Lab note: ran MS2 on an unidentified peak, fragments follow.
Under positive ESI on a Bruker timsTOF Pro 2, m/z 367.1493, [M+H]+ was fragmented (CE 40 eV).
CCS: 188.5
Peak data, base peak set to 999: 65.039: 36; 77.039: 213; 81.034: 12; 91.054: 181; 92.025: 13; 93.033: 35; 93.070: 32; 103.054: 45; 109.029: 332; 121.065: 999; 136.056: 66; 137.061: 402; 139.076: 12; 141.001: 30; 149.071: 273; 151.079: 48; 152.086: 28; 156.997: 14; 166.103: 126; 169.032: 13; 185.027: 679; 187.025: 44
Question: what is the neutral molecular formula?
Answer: C18H23FN2O3S
Question: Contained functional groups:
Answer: tertiary amine, sulfonamide, benzene ring, aryl fluoride
Question: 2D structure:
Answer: c1cc(OCC)ccc1S(=O)(=O)NCC(c1cccc(F)c1)N(C)C
Question: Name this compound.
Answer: N-[2-(dimethylamino)-2-(3-fluorophenyl)ethyl]-4-ethoxybenzene-1-sulfonamide
